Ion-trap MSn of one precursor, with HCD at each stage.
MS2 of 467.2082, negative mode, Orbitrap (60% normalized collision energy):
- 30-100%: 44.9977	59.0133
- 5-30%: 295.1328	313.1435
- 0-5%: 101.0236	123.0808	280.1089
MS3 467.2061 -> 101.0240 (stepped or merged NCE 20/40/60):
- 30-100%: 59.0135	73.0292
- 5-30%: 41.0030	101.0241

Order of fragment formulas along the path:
C24H32FO8- -(C20H27FO5)-> C4H5O3-
adduct: [M+HCOO]-
formula: C23H31FO6
class: Pregnane steroids
smiles: CC(=O)OCC(=O)C1(O)CCC2C3CCC4=CC(=O)CCC4(C)C3(F)C(O)CC21C
name: Fludrocortisone acetate
